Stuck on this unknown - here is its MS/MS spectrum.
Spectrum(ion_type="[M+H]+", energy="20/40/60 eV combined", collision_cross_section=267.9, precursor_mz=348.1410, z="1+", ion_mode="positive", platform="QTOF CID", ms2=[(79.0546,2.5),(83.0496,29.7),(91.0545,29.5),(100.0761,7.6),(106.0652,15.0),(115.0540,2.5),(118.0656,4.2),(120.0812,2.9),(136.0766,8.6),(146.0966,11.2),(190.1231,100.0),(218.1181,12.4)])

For [M+H]+ the neutral molecule weighs 348.1410 - 1.0073 = 347.1337.
Against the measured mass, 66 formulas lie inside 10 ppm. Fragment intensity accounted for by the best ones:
C19H19F2NO3 +1.2 ppm, 100%
C14H17N7O4 -1.4 ppm, 100%
C16H20F3NO4 -2.1 ppm, 100%
C15H18FN7S +2.5 ppm, 100%
Both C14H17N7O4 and C19H19F2NO3 rationalize the MS/MS pattern to the same extent, and the correct formula is C19H19F2NO3 (+1.2 ppm, RDBE 10).
Interpretation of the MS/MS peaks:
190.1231 C12H16NO+, loss of C7H4F2O2
146.0966 C10H12N+, loss of C9H8F2O3
106.0652 C7H8N+, loss of C12H12F2O3
91.0545 C7H7+, loss of C12H13F2NO3; benzyl/tropylium
83.0496 C5H7O+, loss of C14H13F2NO2
Annotation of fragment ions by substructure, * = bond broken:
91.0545 *C(*)c1ccccc1
83.0496 *C1CCOCC1
Final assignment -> 2-(3,4-difluorophenoxy)-N-(oxan-4-yl)-2-phenylacetamide, C19H19F2NO3, O=C(NC1CCOCC1)C(Oc1ccc(F)c(F)c1)c1ccccc1
